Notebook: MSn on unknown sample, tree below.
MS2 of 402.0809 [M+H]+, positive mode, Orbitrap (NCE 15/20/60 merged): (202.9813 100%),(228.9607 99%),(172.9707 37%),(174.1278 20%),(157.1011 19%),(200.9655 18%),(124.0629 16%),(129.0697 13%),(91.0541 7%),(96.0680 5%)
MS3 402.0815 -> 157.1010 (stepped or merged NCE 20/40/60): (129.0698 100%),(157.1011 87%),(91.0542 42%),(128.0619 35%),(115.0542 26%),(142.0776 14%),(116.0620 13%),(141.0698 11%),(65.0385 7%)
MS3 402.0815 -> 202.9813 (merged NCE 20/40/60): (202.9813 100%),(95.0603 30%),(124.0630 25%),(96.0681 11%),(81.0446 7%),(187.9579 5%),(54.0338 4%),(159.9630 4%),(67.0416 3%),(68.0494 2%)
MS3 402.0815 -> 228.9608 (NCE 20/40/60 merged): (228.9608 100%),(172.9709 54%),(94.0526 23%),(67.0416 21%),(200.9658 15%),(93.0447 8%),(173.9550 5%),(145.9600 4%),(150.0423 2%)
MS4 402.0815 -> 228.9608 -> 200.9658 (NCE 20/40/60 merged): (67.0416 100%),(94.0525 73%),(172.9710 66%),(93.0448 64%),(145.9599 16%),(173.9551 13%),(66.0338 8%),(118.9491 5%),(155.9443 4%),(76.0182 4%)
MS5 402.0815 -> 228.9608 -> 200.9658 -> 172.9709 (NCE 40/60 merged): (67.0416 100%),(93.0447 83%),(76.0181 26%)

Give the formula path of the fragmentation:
C19H21BrN3O2+ -(C7H8BrN3O2)-> C12H13+
C19H21BrN3O2+ -(C13H13NO)-> C6H8BrN2O+
C19H21BrN3O2+ -(C12H15N)-> C7H6BrN2O2+ -(CO)-> C6H6BrN2O+ -(CO)-> C5H6BrN2+
Proposed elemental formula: C19H20BrN3O2. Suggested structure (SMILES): Cn1cc(Br)cc(NC(=O)N2CC3(CCC3)C2c2ccccc2)c1=O.
